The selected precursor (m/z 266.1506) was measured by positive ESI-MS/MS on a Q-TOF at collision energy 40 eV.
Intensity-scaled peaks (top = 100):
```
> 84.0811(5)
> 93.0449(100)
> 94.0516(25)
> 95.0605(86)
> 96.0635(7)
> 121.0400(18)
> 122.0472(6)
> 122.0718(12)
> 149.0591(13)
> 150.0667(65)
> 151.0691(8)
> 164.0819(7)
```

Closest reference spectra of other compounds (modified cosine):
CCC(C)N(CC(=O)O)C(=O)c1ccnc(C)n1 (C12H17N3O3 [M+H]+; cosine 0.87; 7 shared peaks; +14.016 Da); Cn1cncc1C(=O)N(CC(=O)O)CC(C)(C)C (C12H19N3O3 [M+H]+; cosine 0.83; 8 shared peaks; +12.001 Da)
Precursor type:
[M+H]+
Formula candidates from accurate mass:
C10H20FN3O4 (-1.7 ppm), C13H19N3O3 (+2.6 ppm), C7H20N7O2P (+6.5 ppm), C13H22ClF2N (+9.2 ppm); 10 CHNOPSFCl formulas within 10 ppm
Which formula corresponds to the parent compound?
C13H19N3O3
Annotated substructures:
ester; amide; methoxy; pyrimidine
2D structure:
c1cnc(C)nc1C(=O)N(CC(=O)OC)C(C)CC
